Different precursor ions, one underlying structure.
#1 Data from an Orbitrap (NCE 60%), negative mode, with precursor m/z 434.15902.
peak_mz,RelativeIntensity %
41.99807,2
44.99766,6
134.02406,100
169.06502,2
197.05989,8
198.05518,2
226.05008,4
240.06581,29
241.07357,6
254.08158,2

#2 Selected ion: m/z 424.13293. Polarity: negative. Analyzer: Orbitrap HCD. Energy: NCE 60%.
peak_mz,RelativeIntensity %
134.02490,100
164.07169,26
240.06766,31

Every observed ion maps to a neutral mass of 389.1608 from 434.15902 as [M+HCOO]-; 389.1635 from 424.13293 as [M+Cl]-.
- Anyone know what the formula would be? C24H23NO4
- Which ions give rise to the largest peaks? from the [M+Cl]- precursor, 240.06766 C14H10NO3-, 134.02490 C7H4NO2-
- SMILES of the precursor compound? CCC(Oc1cccc(NC(=O)c2cccc(OC)c2)c1)C(=O)c1ccccc1
